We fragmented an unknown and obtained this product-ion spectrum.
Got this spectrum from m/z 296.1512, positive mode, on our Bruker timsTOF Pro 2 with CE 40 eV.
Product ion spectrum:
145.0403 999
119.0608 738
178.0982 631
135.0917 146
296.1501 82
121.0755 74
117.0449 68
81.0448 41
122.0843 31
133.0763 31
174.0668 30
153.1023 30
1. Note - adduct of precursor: [M+H]+
2. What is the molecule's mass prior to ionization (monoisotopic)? 295.1433
3. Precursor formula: C16H18N5O+
4. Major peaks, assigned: 178.0982 C9H12N3O+; 145.0403 C8H5N2O+; 119.0608 C7H7N2+
5. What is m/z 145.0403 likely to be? C8H5N2O+
6. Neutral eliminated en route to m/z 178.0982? C7H6N2
7. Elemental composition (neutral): C16H17N5O
8. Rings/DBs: 11
9. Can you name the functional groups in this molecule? amide, pyridine, imidazole
10. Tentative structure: O=C(NCC1CCc2nccn2C1)c1cnc2ccccn12
